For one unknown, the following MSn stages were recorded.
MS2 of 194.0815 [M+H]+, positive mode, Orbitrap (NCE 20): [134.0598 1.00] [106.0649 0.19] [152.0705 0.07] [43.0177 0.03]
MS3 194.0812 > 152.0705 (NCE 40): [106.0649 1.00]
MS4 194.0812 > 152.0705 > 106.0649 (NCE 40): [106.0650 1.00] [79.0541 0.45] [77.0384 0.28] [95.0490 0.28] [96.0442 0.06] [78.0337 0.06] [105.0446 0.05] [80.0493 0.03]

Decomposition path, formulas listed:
C10H12NO3+ -(C2H2O)-> C8H10NO2+ -(CH2O2)-> C7H8N+
formula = C10H11NO3
smiles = CC(=O)Nc1ccccc1CC(=O)O
name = 2-(2-acetamidophenyl)acetic acid
